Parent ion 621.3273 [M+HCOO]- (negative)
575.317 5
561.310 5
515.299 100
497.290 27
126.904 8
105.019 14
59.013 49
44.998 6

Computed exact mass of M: 576.3298. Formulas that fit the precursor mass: C24H49ClF3N6O2P (-0.7 ppm), C32H48O9 (-1.3 ppm), C34H51ClFO2P (-1.4 ppm), C31H55Cl2O3P (+4.4 ppm); 141 CHNOPSFCl formulas within 5 ppm. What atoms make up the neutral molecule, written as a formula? C32H48O9. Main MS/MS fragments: 515.299 C30H43O7-; 497.290 C30H41O6-; 59.013 C2H3O2-; 44.998 CHO2-. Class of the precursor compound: Lipids and lipid-like molecules > Steroids and steroid derivatives > Steroid lactones. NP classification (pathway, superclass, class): Terpenoids > Steroids. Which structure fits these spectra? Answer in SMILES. COC1CC(OC2CCC3(C)C(CCC4C3CCC3(C)C(C5=CC(=O)OC5)C(OC(C)=O)CC43O)C2)OC(C)C1O. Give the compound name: Oleandrin. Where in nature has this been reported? Nerium oleander, Plumeria obtusa. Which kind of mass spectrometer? Orbitrap ID-X. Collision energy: NCE 15%.
